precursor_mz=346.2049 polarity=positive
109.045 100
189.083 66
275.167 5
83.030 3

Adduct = [M+H]+
Formula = C18H24FN5O
Precursor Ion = C18H25FN5O+
Diagnostic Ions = 109.045 = fluorobenzyl
Rdbe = 9
Smiles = c1cc(Cn2cc(CNC3CCN(C(=O)NCC)C3)cn2)ccc1F
Instrument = Bruker timsTOF Pro 2
Collision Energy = stepped 20/40/60 eV
Ccs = 187.4
